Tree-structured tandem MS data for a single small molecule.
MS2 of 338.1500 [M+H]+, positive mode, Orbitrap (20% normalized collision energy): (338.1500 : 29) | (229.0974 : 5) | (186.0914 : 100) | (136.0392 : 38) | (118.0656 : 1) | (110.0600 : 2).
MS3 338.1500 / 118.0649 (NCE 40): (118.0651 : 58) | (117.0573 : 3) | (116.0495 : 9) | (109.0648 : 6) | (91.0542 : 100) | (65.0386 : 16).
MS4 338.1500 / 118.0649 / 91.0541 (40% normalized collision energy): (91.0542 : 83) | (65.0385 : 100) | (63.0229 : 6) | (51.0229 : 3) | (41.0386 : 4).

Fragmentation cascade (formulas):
C19H20N3O3+, minus C11H12N2O3 gives C8H8N+, minus CHN gives C7H7+
Formula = C19H19N3O3
Smiles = Cc1ccc(-c2nc(CCNC(=O)c3ccc(=O)n(C)c3)co2)cc1
